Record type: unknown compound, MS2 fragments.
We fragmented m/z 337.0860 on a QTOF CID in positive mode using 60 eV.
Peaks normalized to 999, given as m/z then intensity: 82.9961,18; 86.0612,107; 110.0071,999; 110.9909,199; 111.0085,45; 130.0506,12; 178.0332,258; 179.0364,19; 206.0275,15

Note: [M+H]+ assumed; M = 337.0860 - 1.0073 = 336.0787 Da.
Formula: C15H16N2O5S, +2.2 ppm, RDBE 9 (one of 103 candidates at 10 ppm).
Can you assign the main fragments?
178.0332 C9H8NOS+, loss of C6H9NO4
86.0612 C4H8NO+, loss of C11H9NO4S
Structural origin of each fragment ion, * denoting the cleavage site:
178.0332 *Cc1nc(-c2cccs2)oc1C
86.0612 *C1COCCN1*
With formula C15H16N2O5S, the structure that explains the spectrum is Cc1oc(-c2cccs2)nc1CC(=O)N1CCOCC1C(=O)O.
